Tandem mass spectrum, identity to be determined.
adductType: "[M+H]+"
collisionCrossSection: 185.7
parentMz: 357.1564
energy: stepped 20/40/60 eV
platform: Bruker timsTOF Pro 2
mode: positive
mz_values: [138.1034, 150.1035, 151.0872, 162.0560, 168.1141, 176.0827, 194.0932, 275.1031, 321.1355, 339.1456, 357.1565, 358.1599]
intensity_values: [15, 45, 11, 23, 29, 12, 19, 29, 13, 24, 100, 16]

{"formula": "C18H20N4O4", "name": "2-(5-methoxy-1,2-benzoxazol-3-yl)-N-[(2S,3S)-2-(1-methyl-1H-pyrazol-5-yl)oxolan-3-yl]acetamide", "smiles": "COc1ccc2onc(CC(=O)NC3CCOC3c3ccnn3C)c2c1"}
